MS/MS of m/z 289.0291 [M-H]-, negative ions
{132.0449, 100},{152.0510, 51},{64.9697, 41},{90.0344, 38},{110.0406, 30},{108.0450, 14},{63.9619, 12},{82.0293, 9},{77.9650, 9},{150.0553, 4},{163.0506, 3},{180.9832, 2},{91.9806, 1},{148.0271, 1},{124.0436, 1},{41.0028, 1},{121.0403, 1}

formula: C10H11FN2O5S
fragments: 152.0510 C8H7FNO-; 132.0449 C8H6NO-; 110.0406 C6H5FN-; 90.0344 C6H4N-; 77.9650 NO2S-; 64.9697 HO2S-; 63.9619 O2S-
smiles: CC(=O)Nc1ccc(S(=O)(=O)NCC(=O)O)c(F)c1
instrument: Orbitrap ID-X
collision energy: NCE 60%
